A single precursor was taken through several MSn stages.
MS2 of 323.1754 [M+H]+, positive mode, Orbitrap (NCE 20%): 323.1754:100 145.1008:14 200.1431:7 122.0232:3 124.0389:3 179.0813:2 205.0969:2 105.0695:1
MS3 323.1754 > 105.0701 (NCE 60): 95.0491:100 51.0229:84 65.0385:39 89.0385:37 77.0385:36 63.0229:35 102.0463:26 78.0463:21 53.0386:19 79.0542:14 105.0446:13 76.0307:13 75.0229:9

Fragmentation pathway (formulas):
C20H23N2O2+ -(C12H14N2O2)-> C8H9+
Q: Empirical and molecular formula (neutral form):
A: C20H22N2O2
Q: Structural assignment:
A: Cc1ccccc1C1CC(N(C(=O)c2cncc(O)c2)C2CC2)C1
